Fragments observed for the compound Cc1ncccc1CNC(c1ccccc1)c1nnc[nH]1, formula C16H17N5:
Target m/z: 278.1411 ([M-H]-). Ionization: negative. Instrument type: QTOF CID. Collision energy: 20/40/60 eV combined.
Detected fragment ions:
m/e,int
116.050,12
128.050,2
156.057,3
157.065,37
158.072,100
173.083,2
209.108,2
278.141,74
